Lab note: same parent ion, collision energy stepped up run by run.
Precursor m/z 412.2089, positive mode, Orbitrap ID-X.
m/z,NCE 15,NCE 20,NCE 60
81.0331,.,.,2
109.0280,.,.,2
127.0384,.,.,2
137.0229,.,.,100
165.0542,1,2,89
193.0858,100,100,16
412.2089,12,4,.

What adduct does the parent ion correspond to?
[M+H]+
What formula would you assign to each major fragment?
193.0858 C11H13O3+, 165.0542 C9H9O3+
From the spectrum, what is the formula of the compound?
C20H25N7O3
Canonical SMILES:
CCOc1ccc(C(=O)N2CCN(c3ncnc4c3nnn4C)CC2)cc1OCC
